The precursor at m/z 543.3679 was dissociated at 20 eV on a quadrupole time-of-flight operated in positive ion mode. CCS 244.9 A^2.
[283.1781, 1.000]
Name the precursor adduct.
[2M+Na]+
Neutral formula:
C16H24N2O
Give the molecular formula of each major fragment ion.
283.1781 C16H24N2NaO+
